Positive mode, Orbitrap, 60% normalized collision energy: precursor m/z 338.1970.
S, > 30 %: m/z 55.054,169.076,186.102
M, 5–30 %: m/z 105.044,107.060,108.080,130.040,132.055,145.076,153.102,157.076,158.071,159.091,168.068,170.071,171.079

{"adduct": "[M+H]+", "neutral_mass": "337.1903", "candidate_formulas": "C11H27N7O3S (+0.3 ppm), C11H24F5N5O (-1.1 ppm), C19H23N5O (-1.6 ppm), C13H28ClN5O3 (+4.9 ppm), C16H24FN5O2 (-5.0 ppm); 12 CHNOPSFCl formulas within 5 ppm", "formula": "C19H23N5O", "rdbe": "11", "smiles": "CC(C)(C)c1ccc(OCC2CCN(c3cccnc3C#N)C2)nn1", "name": "3-(3-{[(6-tert-butylpyridazin-3-yl)oxy]methyl}pyrrolidin-1-yl)pyridine-2-carbonitrile"}
